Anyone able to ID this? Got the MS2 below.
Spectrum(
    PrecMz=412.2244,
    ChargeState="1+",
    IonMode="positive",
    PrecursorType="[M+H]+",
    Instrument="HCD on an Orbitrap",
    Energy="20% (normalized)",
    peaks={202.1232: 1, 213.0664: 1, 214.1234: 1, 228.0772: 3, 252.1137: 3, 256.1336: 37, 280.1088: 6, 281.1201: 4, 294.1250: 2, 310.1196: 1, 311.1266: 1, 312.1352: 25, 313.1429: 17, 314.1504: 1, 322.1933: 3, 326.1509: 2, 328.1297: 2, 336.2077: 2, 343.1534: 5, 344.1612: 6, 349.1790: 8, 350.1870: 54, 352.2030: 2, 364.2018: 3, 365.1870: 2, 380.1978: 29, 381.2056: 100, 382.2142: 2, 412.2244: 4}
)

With [M+H]+ as the ion type, we get M = 412.2244 - 1.0073 = 411.2171.
Mass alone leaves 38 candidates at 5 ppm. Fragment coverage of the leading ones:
C16H29N9O2S +1.5 ppm, 95%
C23H29N3O4 +3.2 ppm, 99%
C13H27F2N9O4 +4.2 ppm, 95%
C15H33N5O6S +4.8 ppm, 95%
Record: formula C23H29N3O4; mass accuracy +3.2 ppm; RDBE 11; chosen by fragment support.
Key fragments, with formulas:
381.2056 C22H27N3O3+, loss of CH3O
380.1978 C22H26N3O3+, loss of methanol (CH4O)
350.1870 C21H24N3O2+, loss of C2H6O2
344.1612 C18H22N3O4+, loss of C5H8
312.1352 C17H18N3O3+, loss of C6H12O
280.1088 C16H14N3O2+, loss of C7H16O2
256.1336 C16H18NO2+, loss of C7H12N2O2
Substructures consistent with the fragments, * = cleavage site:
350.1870 *C1=CC2(C(C)(C)C=C)c3ccccc3N(*)C23NC(=O)C(C(C)C)N3C1=O
344.1612 *C12C=C(OC)C(=O)N3C(C(C)C)C(=O)NC31N(OC)c1ccccc12
Chemical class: Indoles and derivatives / Pyridoindoles
So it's c12ccccc1N(OC)C13NC(=O)C(C(C)C)N1C(=O)C(OC)=CC23C(C)(C)C=C, which fits C23H29N3O4.
